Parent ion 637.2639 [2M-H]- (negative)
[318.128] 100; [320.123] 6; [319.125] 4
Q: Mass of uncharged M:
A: 319.1354
Q: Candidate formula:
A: C16H21N3O2S
Q: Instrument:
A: Bruker timsTOF Pro 2
Q: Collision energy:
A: 20 eV
Q: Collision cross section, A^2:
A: 242.8
